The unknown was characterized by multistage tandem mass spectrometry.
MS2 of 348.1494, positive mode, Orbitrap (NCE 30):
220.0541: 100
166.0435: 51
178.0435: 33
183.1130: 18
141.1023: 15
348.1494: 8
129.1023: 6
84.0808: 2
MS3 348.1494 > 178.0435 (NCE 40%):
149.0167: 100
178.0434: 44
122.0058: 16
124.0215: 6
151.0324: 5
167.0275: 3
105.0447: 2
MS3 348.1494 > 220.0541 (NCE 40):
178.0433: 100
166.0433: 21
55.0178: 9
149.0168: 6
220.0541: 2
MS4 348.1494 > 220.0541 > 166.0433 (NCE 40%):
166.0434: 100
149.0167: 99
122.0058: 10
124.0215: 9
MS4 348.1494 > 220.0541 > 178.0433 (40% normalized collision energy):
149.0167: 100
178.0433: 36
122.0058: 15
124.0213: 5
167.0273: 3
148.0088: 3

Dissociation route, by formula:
C16H22N5O2S+ -(C8H14N2O2)-> C8H8N3S+
C16H22N5O2S+ -(C6H12N2O)-> C10H10N3OS+ -(C3H2O)-> C7H8N3S+
C16H22N5O2S+ -(C6H12N2O)-> C10H10N3OS+ -(C2H2O)-> C8H8N3S+
Q: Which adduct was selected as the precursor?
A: [M+H]+
Q: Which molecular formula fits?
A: C16H21N5O2S
Q: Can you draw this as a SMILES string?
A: CC(=O)N1CCN(C(=O)CCNc2ncnc3scc(C)c23)CC1
